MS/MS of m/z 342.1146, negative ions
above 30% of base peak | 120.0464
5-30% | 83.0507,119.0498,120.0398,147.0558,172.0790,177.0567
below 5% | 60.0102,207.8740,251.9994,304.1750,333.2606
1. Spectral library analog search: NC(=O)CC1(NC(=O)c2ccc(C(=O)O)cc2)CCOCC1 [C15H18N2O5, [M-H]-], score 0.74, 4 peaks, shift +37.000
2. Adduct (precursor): [M-H]-
3. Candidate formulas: C19H18FNO4 (-0.3 ppm), C13H23ClFNO6 (+6.1 ppm), C12H27ClN3O2PS (-9.1 ppm), C13H27Cl2N3OS (-9.7 ppm); 67 CHNOPSFCl formulas within 10 ppm
4. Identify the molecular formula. C19H18FNO4
5. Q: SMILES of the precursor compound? O=C(O)c1cccc(C(=O)NC2(c3cccc(F)c3)CCOCC2)c1
6. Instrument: Bruker timsTOF Pro 2
7. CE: 40 eV
8. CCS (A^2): 187.1
